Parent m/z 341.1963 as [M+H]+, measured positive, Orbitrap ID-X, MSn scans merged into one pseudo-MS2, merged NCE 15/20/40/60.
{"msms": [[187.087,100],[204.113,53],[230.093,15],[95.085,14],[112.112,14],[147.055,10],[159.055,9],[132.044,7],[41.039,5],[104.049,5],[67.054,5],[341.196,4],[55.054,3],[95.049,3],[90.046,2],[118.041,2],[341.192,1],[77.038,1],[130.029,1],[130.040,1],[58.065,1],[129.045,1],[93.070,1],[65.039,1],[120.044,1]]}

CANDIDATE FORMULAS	C9H22F2N10O2 (-1.5 ppm), C19H24N4O2 (-2.7 ppm), C12H24N10S (-4.7 ppm); 19 CHNOPSFCl formulas within 5 ppm
FORMULA	C19H24N4O2
GROUPS	urea, benzene ring
SMILES	CC(Cn1ncc2ccccc2c1=O)NC(=O)NC1CC2CCC1C2
